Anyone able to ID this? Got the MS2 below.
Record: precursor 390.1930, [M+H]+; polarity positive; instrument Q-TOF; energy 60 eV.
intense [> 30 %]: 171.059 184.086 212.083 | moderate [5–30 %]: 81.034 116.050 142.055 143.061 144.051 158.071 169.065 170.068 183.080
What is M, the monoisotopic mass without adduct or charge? 389.1852
Precursor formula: C22H24N5O2+
Top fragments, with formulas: 212.083 C12H10N3O+; 184.086 C11H10N3+; 158.071 C9H8N3+; 143.061 C9H7N2+; 142.055 C9H6N2+; 116.050 C8H6N+
Annotation, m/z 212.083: C12H10N3O+
Name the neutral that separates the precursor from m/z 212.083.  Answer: C10H14N2O
Anyone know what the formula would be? C22H23N5O2
What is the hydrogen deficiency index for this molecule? 14
Groups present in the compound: amide, aniline nitrogen, benzene ring, pyridine, furan, pyrazole
Structural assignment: Cc1nn(C)c2nc(-c3ccco3)cc(C(=O)N(C)c3ccccc3N(C)C)c12
